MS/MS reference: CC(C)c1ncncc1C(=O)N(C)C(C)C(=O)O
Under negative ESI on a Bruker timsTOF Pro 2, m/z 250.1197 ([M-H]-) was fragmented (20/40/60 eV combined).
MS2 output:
strong (>30%): 206.1304
medium (5-30%): 110.0614 121.0772 189.0911 204.1150 250.1202
weak (<5%): 93.0459 149.0721 149.1084 175.0758
